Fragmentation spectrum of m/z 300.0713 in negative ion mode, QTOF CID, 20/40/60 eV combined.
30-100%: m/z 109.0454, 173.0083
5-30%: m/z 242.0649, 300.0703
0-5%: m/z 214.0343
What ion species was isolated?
[M-H]-
Neutral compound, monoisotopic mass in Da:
301.0784
Give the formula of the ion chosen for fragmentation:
C13H15FNO4S-
Give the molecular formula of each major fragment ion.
242.0649 C11H13FNO2S-; 214.0343 C9H9FNO2S-; 173.0083 C7H6FO2S-; 109.0454 C7H6F-
What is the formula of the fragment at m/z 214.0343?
C9H9FNO2S-
What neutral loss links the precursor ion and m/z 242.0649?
C2H2O2
What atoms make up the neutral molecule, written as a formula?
C13H16FNO4S
Rings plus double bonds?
6
Please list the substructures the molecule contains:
carboxylic acid, sulfonamide, benzene ring, aryl fluoride
What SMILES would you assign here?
Cc1cc(S(=O)(=O)N(CC(=O)O)C2CCC2)ccc1F
